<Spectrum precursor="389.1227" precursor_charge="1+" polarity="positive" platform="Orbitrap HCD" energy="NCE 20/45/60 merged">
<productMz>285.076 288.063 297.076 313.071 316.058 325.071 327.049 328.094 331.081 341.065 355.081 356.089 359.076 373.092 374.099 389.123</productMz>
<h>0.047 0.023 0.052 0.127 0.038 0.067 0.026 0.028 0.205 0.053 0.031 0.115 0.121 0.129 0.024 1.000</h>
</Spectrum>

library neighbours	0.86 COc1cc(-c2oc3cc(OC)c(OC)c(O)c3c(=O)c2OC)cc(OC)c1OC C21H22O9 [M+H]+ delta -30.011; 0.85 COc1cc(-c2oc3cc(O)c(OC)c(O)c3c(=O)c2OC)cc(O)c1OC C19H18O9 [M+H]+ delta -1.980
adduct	[M+H]+
neutral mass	388.1158
candidate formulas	C20H20O8 (-1.0 ppm), C9H16F4N10OS (-2.9 ppm), C13H17F5N4O4 (-4.1 ppm); 81 CHNOPSFCl formulas within 5 ppm
formula	C20H20O8
fragments	373.092 C19H17O8+; 359.076 C18H15O8+; 356.089 C19H16O7+; 341.065 C18H13O7+; 331.081 C17H15O7+; 325.071 C18H13O6+; 313.071 C17H13O6+; 297.076 C17H13O5+
class	Flavonoids
np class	Shikimates and Phenylpropanoids > Flavonoids
smiles	COc1ccc(-c2oc3cc(OC)c(OC)c(O)c3c(=O)c2OC)cc1OC
name	Artemetin
reported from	Artemisia annua, Achillea collina and others
